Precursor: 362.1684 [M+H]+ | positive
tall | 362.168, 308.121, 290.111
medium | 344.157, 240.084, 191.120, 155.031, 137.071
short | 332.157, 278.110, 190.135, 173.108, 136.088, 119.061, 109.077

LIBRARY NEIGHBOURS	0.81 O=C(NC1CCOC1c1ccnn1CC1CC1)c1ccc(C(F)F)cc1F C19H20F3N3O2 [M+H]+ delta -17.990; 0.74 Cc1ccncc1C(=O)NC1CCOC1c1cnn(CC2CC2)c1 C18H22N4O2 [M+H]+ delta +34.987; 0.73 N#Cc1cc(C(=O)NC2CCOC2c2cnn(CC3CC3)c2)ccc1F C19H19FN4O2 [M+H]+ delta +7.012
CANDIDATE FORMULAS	C14H19N9O3 (+0.1 ppm), C19H21F2N3O2 (+2.6 ppm), C13H23N5O7 (+3.8 ppm), C21H28ClNS (-5.5 ppm), C16H25F2N3O2S (-6.7 ppm); 67 CHNOPSFCl formulas within 10 ppm
FORMULA	C19H21F2N3O2
FRAGMENTS	308.121 C15H16F2N3O2+, 290.111 C15H14F2N3O+, 155.031 C8H5F2O+
RDBE	10
GROUPS	amide; benzene ring; pyrazole; aryl fluoride
NAME	rac-N-[(2R,3R)-2-[1-(cyclopropylmethyl)-1H-pyrazol-5-yl]oxolan-3-yl]-2,6-difluoro-3-methylbenzamide
SMILES	Cc1ccc(F)c(C(=O)NC2CCOC2c2ccnn2CC2CC2)c1F
INSTRUMENT	Bruker timsTOF Pro 2
COLLISION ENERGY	20 eV
CCS	183.2
